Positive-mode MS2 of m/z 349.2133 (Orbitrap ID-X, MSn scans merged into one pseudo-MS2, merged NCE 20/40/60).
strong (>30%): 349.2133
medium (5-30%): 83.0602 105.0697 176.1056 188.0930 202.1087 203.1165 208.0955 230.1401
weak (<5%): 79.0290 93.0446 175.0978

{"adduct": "[M+H]+", "candidate_formulas": "C20H24N6 (-0.6 ppm), C18H33ClO4 (-2.0 ppm), C17H25FN6O (-3.9 ppm); 15 CHNOPSFCl formulas within 5 ppm", "formula": "C20H24N6", "fragments": "230.1401 C12H16N5+, 202.1087 C10H12N5+, 188.0930 C9H10N5+, 176.1056 C9H12N4+, 105.0697 C8H9+", "groups": "tertiary amine; benzene ring; piperazine; imidazole; pyrimidine", "smiles": "Cc1nccn1-c1cc(N2CCN(CCc3ccccc3)CC2)ncn1"}
